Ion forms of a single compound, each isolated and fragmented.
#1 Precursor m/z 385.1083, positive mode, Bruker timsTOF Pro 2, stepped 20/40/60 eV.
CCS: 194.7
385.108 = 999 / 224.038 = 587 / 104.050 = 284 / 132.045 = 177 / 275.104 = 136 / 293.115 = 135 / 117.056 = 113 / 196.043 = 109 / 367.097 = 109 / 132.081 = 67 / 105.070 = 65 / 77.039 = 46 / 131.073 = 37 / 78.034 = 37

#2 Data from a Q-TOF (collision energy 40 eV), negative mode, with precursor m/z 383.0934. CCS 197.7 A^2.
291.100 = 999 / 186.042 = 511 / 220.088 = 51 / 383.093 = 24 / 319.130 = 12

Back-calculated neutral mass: 384.1010 from 385.1083 as [M+H]+, 384.1007 from 383.0934 as [M-H]-.
1. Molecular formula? C17H16N6O3S
2. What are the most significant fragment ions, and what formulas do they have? from the [M-H]- precursor, 291.100 C15H11N6O-, 186.042 C8H4N5O-
3. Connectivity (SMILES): O=C(Nc1nnc(-c2ccccn2)[nH]1)c1cccc(N2CCCS2(=O)=O)c1
